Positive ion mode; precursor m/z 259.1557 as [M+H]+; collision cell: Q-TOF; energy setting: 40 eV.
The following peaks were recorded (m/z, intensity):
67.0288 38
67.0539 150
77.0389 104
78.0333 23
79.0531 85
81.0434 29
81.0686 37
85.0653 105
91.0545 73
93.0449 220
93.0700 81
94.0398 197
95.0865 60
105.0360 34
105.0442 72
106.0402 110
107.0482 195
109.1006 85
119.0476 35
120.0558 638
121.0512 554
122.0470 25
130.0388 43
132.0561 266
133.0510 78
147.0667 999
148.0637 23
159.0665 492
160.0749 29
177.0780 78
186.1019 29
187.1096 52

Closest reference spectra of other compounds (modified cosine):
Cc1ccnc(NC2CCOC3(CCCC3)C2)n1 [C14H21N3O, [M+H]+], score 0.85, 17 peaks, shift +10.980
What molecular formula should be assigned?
C14H18N4O
Q: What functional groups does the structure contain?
nitrile
Identify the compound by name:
5-({6-oxaspiro[4.5]decan-9-yl}amino)pyrazine-2-carbonitrile
Predicted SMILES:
N#Cc1cnc(NC2CCOC3(CCCC3)C2)cn1
